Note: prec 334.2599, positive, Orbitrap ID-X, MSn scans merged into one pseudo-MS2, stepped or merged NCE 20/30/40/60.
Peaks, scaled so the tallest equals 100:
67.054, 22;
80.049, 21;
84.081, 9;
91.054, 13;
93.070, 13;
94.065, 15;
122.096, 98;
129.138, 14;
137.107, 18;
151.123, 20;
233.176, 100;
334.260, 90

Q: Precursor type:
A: [M+H]+
Q: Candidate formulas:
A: C18H39NS2 (+0.7 ppm), C18H31N5O (-0.7 ppm), C17H35NO5 (+3.3 ppm), C15H32FN5O2 (-4.1 ppm)
Q: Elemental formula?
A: C18H31N5O
Q: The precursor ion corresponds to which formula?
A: C18H32N5O+
Q: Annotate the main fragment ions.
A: 233.176 C13H21N4+, 151.123 C9H15N2+, 137.107 C8H13N2+, 129.138 C7H17N2+, 122.096 C8H12N+, 94.065 C6H8N+, 80.049 C5H6N+, 67.054 C5H7+
Q: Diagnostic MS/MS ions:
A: 84.081 = tetrahydropyridinium (piperidine type)
Q: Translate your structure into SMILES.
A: c1c(CN2CCC(NC3CCOCC3)CC2)nnn1C1CCCC1
Q: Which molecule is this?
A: 1-[(1-cyclopentyl-1H-1,2,3-triazol-4-yl)methyl]-N-(oxan-4-yl)piperidin-4-amine
